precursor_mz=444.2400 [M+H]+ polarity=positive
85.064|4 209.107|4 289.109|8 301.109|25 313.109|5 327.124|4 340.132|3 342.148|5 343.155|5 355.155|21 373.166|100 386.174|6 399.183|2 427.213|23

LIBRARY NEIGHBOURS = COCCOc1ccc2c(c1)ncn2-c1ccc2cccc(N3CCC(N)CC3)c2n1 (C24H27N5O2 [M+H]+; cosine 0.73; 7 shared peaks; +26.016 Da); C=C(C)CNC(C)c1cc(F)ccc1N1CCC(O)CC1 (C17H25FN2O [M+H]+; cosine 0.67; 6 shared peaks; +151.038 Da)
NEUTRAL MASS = 443.2321
CANDIDATE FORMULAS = C18H31ClFN9O (+0.7 ppm), C26H29N5O2 (+1.3 ppm), C16H36ClFN7O2P (-3.0 ppm), C17H35ClFN5O5 (+3.7 ppm), C15H37N7O4S2 (-4.8 ppm); 47 CHNOPSFCl formulas within 5 ppm
FORMULA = C26H29N5O2
FRAGMENTS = 427.213 C26H27N4O2+, 373.166 C22H21N4O2+, 355.155 C22H19N4O+, 301.109 C18H13N4O+, 289.109 C17H13N4O+
CLASS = Quinolines and derivatives / Aminoquinolines and derivatives
SMILES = CC1(COc2ccc3c(c2)ncn3-c2ccc3cccc(N4CCC(N)CC4)c3n2)COC1
NAME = Crenolanib
INSTRUMENT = Orbitrap ID-X
COLLISION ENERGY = NCE 45
